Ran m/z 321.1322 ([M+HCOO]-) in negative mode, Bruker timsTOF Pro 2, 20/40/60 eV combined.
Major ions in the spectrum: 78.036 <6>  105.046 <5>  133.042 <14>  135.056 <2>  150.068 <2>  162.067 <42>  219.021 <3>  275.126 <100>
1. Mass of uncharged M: 276.1335
2. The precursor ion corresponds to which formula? C13H17N6O4-
3. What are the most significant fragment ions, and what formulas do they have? 275.126 C12H15N6O2-, 162.067 C8H8N3O-, 133.042 C7H5N2O-, 105.046 C6H5N2-, 78.036 C5H4N-
4. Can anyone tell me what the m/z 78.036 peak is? C5H4N-
5. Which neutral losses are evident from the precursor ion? CH2O2 (formic acid from the adduct) to 275.126
6. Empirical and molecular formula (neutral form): C12H16N6O2
7. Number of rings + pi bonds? 8
8. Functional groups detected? aniline nitrogen; urea; pyridine
9. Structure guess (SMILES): CN(C)c1noc(CNC(=O)NCc2ccncc2)n1
10. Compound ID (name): 3-{[3-(dimethylamino)-1,2,4-oxadiazol-5-yl]methyl}-1-[(pyridin-4-yl)methyl]urea
